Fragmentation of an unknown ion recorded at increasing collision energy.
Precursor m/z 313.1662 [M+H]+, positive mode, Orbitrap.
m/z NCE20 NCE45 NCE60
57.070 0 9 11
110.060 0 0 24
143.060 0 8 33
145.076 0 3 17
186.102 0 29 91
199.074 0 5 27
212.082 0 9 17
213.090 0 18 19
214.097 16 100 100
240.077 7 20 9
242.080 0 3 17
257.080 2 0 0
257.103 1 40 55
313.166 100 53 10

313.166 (C17H21N4O2+) dominates at low energy and 214.097 (C12H12N3O+) at high energy.
fragments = 257.103 C13H13N4O2+; 242.080 C12H10N4O2+; 240.077 C13H10N3O2+; 214.097 C12H12N3O+; 213.090 C12H11N3O+; 212.082 C12H10N3O+; 199.074 C11H9N3O+; 186.102 C11H12N3+
formula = C17H20N4O2
smiles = CCC(C)NC(=O)c1cc2c(=O)n3cccc(C)c3nc2n1C
